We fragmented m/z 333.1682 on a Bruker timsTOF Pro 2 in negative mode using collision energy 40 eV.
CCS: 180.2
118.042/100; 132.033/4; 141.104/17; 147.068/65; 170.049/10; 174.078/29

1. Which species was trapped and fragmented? [M+HCOO]-
2. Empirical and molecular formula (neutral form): C14H20N6O
3. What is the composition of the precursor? C15H21N6O3-
4. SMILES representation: CC(C)C(C)NC(=O)NCc1cccnc1-n1cncn1
5. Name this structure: 3-(3-methylbutan-2-yl)-1-{[2-(1H-1,2,4-triazol-1-yl)pyridin-3-yl]methyl}urea
